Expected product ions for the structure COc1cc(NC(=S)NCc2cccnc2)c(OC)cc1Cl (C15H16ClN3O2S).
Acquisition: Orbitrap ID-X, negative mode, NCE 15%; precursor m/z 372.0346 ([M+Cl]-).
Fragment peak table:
{149.0173, 0.14}
{186.0326, 0.03}
{235.9257, 0.06}
{336.0579, 1.00}
